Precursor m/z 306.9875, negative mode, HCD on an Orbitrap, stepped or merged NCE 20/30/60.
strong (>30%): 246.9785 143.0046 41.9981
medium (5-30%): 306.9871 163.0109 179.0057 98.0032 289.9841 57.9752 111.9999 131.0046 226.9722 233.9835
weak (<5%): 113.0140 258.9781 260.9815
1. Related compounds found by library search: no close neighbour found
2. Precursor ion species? [M]-
3. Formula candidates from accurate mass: C12HClF3N5 (-1.0 ppm), C9H4F3N3O4S (-1.7 ppm), C8H7Cl2N5O4 (-1.8 ppm), C7H7ClFN7S2 (-2.4 ppm), C10H5F3NO5P (+3.9 ppm); 35 CHNOPSFCl formulas within 5 ppm
4. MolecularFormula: C9H4F3N3O4S
5. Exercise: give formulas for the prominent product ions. 289.9841 C9H3F3N3O3S-; 258.9781 C9H2F3N2O2S-; 246.9785 C8H2F3N2O2S-; 226.9722 C8HF2N2O2S-; 41.9981 CNO-
6. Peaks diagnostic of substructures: 41.9981 = cyanate
7. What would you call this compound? CYCLAPOLIN 9
8. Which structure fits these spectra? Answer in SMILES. [O-][N+](=O)c1cc(C(F)(F)F)cc2c1sc(C(N)=O)[n+]2[O-]
